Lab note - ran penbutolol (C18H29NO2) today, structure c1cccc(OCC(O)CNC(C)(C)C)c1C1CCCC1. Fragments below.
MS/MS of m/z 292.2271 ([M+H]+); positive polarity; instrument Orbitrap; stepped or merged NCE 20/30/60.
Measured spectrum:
236.1642 | 999 C14H22NO2+; 292.2270 | 435 C18H30NO2+; 74.0597 | 392 C3H8NO+; 201.1271 | 293 C14H17O+; 133.0645 | 264 C9H9O+;
168.1017 | 241 C9H14NO2+; 56.0492 | 181 C3H6N+; 105.0694 | 140 C8H9+
